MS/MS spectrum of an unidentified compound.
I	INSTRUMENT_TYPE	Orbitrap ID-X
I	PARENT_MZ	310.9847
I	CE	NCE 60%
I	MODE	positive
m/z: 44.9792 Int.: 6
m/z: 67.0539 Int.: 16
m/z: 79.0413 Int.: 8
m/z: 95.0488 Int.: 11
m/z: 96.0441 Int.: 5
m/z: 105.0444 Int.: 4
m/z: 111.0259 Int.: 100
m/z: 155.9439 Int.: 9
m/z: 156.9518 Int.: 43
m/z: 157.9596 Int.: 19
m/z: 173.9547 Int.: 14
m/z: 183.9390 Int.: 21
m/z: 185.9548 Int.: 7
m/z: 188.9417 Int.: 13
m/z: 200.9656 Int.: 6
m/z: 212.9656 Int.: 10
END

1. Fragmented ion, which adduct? [M+H]+
2. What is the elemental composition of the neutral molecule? C12H11BrN2OS
3. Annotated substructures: amide, pyridine, thiophene, aryl bromide
4. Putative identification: 5-bromo-N-[2-(2-thienyl)ethyl]nicotinamide
5. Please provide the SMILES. O=C(NCCc1cccs1)c1cncc(Br)c1
